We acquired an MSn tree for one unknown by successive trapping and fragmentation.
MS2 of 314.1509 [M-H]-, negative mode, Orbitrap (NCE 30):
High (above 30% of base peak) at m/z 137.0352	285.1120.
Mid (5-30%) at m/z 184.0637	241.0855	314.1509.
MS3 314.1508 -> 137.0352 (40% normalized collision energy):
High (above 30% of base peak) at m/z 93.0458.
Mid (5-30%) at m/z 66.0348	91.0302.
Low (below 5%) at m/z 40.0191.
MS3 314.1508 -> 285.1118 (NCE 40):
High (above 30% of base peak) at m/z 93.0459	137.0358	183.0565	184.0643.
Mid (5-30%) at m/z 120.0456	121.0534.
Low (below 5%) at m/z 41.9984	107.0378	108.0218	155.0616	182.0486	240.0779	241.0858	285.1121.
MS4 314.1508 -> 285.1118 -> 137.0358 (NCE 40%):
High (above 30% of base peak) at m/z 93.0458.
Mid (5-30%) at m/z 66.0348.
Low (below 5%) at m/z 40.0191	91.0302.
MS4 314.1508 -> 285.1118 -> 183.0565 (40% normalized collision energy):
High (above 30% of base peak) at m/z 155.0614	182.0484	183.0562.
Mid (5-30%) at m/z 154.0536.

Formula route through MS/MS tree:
C17H20N3O3- -(C2H5)-> C15H15N3O3- -(C4H8NO2)-> C11H7N2O-
Formula: C17H21N3O3
Smiles: CCOc1ccc(Nc2ncccc2C(=O)NCC(C)O)cc1
